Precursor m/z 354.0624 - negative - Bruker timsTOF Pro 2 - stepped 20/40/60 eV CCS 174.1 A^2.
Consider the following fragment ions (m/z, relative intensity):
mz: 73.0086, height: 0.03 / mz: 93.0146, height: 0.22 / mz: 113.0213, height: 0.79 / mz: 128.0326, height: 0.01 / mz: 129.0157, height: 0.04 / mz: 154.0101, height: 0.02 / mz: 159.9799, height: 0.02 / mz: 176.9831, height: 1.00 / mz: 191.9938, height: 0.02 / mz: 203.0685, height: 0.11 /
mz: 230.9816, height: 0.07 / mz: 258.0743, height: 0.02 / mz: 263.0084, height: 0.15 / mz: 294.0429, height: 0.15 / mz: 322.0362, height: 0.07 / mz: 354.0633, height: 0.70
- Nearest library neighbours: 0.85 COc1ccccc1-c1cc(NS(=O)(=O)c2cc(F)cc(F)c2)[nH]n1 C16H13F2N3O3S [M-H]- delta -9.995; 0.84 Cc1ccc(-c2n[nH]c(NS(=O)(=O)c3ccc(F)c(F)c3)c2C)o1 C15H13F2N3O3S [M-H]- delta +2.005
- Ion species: [M-H]-
- what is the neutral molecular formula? C16H15F2NO4S
- Canonical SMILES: COC(=O)C(Cc1ccccc1)NS(=O)(=O)c1cc(F)cc(F)c1
